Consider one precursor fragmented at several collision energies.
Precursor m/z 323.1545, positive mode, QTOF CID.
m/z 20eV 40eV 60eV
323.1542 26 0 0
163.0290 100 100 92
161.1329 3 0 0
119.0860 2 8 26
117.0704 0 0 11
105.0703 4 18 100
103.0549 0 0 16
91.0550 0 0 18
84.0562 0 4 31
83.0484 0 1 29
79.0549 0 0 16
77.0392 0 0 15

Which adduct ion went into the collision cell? [M+H]+
Formula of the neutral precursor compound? C15H22N4O2S
Best-matching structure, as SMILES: Cc1ccccc1C(NS(=O)(=O)c1cnnn1C)C(C)(C)C
